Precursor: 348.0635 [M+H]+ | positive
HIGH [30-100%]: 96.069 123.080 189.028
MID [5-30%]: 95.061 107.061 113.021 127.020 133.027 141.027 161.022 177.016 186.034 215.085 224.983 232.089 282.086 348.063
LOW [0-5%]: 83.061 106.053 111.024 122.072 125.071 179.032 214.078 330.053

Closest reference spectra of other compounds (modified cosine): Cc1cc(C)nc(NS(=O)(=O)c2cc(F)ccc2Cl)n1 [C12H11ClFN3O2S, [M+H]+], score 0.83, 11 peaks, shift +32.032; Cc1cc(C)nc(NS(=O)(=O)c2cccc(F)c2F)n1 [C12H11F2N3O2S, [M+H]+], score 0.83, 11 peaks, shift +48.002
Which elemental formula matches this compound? C13H12F3N3O3S
What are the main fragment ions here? 224.983 C7H4F3O3S+; 161.022 C7H4F3O+; 133.027 C6H4F3+; 122.072 C6H8N3+
Deduced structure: Cc1cc(C)nc(NS(=O)(=O)c2ccc(OC(F)F)c(F)c2)n1
MS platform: Bruker timsTOF Pro 2
Collision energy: 40 eV
CCS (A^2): 175.1
